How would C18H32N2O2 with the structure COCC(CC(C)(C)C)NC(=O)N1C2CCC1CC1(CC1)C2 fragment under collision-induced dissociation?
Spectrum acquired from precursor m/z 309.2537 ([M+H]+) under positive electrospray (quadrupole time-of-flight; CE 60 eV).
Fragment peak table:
77.0394 100
79.0550 75
91.0550 64
93.0707 69
108.0815 16
136.1127 22
CCS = 179.7
